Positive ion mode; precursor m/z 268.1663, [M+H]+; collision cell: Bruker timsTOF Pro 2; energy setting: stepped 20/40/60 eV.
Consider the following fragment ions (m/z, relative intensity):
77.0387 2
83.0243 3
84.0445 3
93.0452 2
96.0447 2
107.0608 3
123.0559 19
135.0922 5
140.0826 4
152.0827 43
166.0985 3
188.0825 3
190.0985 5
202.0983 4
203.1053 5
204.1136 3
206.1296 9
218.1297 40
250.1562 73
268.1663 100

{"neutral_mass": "267.1583", "fragments": "250.1562 C13H20N3O2+; 218.1297 C12H16N3O+; 152.0827 C7H10N3O+", "neutral_losses": "H2O (water) to 250.1562", "formula": "C13H21N3O3", "smiles": "c1c(C)nc(N2CCC(O)(COC)CC2)nc1OC", "name": "1-(4-methoxy-6-methylpyrimidin-2-yl)-4-(methoxymethyl)piperidin-4-ol"}
